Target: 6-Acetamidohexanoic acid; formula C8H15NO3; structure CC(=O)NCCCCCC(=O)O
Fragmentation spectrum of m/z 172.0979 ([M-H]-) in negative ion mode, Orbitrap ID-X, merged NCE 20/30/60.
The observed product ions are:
m/z	41.998	58.029	59.013	80.050	82.066	128.108	130.087	172.098
norm. int.	8	22	5	4	26	69	61	100
label	CNO-	C2H4NO-	C2H3O2-	C5H6N-	C5H8N-	C7H14NO-	C6H12NO2-	C8H14NO3-
